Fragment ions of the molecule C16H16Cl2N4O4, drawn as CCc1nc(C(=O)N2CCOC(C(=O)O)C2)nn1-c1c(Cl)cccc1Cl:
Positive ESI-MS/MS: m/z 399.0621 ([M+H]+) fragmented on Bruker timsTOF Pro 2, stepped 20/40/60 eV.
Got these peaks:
ABUNDANT | 184.968, 268.004 [C11H8Cl2N3O+], 399.063 [C16H17Cl2N4O4+]
LESS ABUNDANT | 132.962, 144.961 [C6H3Cl2+], 172.968, 212.963, 353.057 [C15H15Cl2N4O2+]
LOW ABUNDANCE | 86.061 [C4H8NO+], 286.015
CCS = 184.8
